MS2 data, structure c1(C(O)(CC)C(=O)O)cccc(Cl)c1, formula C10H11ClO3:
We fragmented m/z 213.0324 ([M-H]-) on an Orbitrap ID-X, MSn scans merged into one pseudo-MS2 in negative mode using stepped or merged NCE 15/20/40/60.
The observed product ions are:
mz,intensity,formula
55.0187,5,C3H3O-
57.0344,3,C3H5O-
126.9953,3,
133.0657,39,C9H9O-
167.0266,29,C9H8ClO-
169.0422,100,C9H10ClO-
213.0321,15,C10H10ClO3-
